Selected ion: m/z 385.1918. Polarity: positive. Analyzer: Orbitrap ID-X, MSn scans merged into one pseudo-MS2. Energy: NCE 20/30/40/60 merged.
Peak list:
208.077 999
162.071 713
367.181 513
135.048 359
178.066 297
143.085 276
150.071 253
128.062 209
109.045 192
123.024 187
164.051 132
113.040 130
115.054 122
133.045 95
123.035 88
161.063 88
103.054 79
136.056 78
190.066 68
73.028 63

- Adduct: [M+H]+
- Based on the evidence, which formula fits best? C22H25FN2O3
- Which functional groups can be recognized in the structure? amide; alcohol; aniline nitrogen; benzene ring; morpholine; aryl fluoride
- What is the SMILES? O=C(NCC1(C(O)c2ccccc2)CC1)c1cc(F)ccc1N1CCOCC1
